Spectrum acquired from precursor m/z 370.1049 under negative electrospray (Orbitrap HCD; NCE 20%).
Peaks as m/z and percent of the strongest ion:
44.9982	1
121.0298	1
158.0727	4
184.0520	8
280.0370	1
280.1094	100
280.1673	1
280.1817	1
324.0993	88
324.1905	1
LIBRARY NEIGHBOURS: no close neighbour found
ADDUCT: [M+HCOO]-
NEUTRAL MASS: 325.1063
CANDIDATE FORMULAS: C17H21ClFNS (-0.1 ppm), C7H19ClF3N7S (+1.1 ppm), C17H15N3O4 (+1.4 ppm), C18H11N7 (-2.8 ppm); 26 CHNOPSFCl formulas within 5 ppm
FORMULA: C17H15N3O4
FRAGMENTS: 324.0993 C17H14N3O4-; 280.1094 C16H14N3O2-; 184.0520 C10H6N3O-; 158.0727 C9H8N3-
NEUTRAL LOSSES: CH2O2 (formic acid from the adduct) to 324.0993
GROUPS: carboxylic acid, amide, benzene ring, furan, pyrazole
SMILES: Cc1ccc(CC(=O)Nc2cccc(-n3ccc(C(=O)O)n3)c2)o1
